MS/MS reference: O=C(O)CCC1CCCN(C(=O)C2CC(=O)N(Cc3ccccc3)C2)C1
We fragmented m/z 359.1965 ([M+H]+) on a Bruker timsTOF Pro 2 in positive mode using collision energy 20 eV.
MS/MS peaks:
# S (30-100%)
140.108 [C8H14NO+] 240.123 [C12H18NO4+] 359.197 [C20H27N2O4+]
# M (5-30%)
91.055 [C7H7+] 120.082 [C8H10N+] 341.187 [C20H25N2O3+]
